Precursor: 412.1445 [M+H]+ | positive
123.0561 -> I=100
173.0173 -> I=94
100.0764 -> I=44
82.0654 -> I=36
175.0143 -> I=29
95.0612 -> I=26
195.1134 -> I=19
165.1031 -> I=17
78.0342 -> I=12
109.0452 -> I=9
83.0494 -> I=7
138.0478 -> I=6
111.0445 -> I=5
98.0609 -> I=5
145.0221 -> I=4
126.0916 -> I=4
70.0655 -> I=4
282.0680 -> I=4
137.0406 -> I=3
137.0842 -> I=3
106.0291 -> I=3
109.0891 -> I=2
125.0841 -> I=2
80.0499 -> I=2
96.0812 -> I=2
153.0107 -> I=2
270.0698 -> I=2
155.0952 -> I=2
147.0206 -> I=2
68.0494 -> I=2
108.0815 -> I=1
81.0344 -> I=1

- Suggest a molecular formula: C19H23ClFN3O4
- Precursor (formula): C19H24ClFN3O4+
- Structure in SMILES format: CC(Oc1ccc(F)cc1Cl)C(=O)NC1(c2nc(C(C)C)no2)CCOCC1
- Which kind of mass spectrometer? Bruker timsTOF Pro 2
- Which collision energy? 40 eV
- CCS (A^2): 193.5
